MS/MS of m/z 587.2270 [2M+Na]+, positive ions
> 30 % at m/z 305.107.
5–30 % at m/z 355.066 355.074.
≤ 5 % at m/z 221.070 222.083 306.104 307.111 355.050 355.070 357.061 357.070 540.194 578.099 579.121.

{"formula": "C11H17F3N2O3", "instrument": "Bruker timsTOF Pro 2", "collision_energy": "20 eV", "ccs": "221.7"}
